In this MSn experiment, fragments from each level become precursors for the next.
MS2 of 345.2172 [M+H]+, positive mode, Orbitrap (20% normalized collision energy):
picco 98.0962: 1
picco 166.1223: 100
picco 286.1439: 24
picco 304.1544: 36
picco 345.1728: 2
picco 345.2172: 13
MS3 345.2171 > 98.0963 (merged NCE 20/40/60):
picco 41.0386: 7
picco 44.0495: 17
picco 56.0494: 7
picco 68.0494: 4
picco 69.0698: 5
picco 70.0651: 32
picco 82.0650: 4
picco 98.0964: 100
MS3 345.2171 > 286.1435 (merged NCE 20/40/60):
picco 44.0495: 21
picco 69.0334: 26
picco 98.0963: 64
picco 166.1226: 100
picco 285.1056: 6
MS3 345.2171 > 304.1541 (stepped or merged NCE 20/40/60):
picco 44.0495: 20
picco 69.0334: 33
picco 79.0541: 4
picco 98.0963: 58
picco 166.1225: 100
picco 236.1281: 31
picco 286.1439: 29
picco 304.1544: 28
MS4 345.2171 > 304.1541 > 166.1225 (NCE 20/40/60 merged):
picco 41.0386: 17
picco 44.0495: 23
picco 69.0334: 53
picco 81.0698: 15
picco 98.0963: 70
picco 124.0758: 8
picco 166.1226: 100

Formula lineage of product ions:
C20H29N2O3+ -(C14H17NO3)-> C6H12N+
C20H29N2O3+ -(C3H9N)-> C17H20NO3+
Write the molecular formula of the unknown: C20H28N2O3. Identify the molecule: 4-[(1-CYCLOPROPANECARBONYLPIPERIDIN-3-YL)METHOXY]-N-(PROPAN-2-YL)BENZAMIDE. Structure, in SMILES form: CC(C)NC(=O)c1ccc(OCC2CCCN(C(=O)C3CC3)C2)cc1.
